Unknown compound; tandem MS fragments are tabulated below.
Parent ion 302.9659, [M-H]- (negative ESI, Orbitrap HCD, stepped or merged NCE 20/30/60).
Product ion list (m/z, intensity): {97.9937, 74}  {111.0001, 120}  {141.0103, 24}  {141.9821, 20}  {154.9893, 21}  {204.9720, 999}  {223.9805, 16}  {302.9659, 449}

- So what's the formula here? C10H9ClN2O3S2
- Substructure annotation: methoxy; aniline nitrogen; sulfonamide; benzene ring; thiazole; aryl chloride
- Candidate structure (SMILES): COc1cc(S(=O)(=O)Nc2nccs2)ccc1Cl
